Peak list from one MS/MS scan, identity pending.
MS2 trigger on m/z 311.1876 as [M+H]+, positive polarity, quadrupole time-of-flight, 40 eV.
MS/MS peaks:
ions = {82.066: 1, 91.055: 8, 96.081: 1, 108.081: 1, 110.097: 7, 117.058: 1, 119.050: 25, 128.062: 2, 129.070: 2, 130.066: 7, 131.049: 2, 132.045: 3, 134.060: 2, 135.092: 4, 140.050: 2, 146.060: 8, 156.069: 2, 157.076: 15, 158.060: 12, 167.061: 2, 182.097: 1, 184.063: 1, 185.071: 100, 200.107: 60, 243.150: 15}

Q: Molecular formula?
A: C18H22N4O
Q: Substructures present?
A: amide; tertiary amine; benzene ring; pyrrolidine; pyrazole
Q: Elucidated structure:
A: C(c1ccccc1C(=O)N1CCC2(CN(C)C2)C1)n1cccn1
